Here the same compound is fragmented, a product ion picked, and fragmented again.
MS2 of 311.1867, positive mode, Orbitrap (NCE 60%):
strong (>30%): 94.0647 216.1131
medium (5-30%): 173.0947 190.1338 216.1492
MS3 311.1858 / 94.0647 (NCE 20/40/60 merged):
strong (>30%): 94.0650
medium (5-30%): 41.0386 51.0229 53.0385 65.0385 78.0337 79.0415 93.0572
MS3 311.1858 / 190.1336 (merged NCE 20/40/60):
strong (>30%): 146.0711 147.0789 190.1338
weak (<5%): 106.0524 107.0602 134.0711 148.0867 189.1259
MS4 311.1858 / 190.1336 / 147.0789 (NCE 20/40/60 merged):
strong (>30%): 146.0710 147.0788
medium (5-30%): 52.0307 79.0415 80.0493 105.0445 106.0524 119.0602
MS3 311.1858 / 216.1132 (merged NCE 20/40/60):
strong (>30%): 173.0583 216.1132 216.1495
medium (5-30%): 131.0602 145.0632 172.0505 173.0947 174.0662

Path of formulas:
C18H23N4O+, minus C12H15N3O gives C6H8N+
C18H23N4O+, minus C7H7NO gives C11H16N3+, minus C3H7 gives C8H9N3+
C18H23N4O+, minus C6H9N gives C12H14N3O+
State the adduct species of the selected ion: [M+H]+. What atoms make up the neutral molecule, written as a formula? C18H22N4O. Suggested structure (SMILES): CC(C)Cc1nc2ccc(NC(=O)C(C)n3cccc3)cc2[nH]1.
